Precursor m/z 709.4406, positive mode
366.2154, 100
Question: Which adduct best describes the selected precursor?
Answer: [2M+Na]+
Question: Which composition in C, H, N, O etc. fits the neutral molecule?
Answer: C20H29N3O2
Question: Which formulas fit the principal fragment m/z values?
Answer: 366.2154 C20H29N3NaO2+
Question: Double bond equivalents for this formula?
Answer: 8
Question: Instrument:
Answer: Bruker timsTOF Pro 2
Question: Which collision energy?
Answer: 40 eV
Question: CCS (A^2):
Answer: 270.7
